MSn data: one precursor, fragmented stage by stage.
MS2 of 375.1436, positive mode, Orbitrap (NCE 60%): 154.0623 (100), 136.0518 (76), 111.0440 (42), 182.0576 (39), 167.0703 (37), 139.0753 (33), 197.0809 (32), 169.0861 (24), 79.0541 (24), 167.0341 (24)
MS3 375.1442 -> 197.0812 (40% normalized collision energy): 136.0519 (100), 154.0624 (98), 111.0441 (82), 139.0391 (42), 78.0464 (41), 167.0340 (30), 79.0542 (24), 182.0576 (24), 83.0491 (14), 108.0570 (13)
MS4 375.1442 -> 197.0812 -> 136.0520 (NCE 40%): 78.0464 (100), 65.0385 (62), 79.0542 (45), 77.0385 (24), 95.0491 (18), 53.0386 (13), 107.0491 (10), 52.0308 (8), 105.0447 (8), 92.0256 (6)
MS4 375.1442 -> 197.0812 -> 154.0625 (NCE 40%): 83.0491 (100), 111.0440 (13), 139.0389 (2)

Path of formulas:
C20H23O7+ -(C10H10O3)-> C10H13O4+ -(C2H5O2)-> C8H8O2+
C20H23O7+ -(C10H10O3)-> C10H13O4+ -(C2H3O)-> C8H10O3+
Question: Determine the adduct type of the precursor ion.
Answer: [M+H]+
Question: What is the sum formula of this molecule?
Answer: C20H22O7
Question: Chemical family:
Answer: Isoflavonoids / Furanoisoflavonoids
Question: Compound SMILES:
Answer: COc1c(OC)cc2c(c1OC)OC1c3cc(OC)c(OC)cc3OCC21
Question: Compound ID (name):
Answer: 2,3,8,9,10-pentamethoxy-6a,11a-dihydro-6H-[1]benzofuro[3,2-c]chromene
